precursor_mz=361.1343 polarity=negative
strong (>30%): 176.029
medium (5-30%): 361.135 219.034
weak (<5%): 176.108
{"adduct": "[M-H]-", "candidate_formulas": "C17H22N4O3S (+0.9 ppm), C10H28ClN6O2PS (-1.3 ppm), C9H18F4N8O3 (-6.1 ppm), C12H20ClFN8O2 (+9.4 ppm); 93 CHNOPSFCl formulas within 10 ppm", "formula": "C17H22N4O3S", "precursor_ion": "C17H21N4O3S-", "smiles": "CCC(CC)(CC(=O)OC)NC(=O)Nc1nc(-c2ccccc2)ns1", "instrument": "Bruker timsTOF Pro 2", "collision_energy": "20 eV", "ccs": "189.8"}
